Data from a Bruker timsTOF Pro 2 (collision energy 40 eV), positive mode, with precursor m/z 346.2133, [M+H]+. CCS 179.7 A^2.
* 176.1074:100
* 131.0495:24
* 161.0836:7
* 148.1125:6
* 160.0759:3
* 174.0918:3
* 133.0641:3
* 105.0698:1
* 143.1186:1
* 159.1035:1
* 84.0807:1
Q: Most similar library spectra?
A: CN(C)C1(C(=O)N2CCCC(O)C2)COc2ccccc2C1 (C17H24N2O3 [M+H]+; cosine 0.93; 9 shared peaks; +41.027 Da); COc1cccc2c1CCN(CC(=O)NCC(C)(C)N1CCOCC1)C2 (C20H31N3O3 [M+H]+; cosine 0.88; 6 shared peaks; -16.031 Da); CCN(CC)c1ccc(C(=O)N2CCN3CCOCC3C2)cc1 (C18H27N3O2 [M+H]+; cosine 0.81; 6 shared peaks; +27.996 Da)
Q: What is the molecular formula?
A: C19H27N3O3
Q: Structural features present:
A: amide, tertiary amine, benzene ring, piperidine
Q: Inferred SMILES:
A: CC(=O)NC1CCCN(C(=O)C2(N(C)C)COc3ccccc3C2)C1
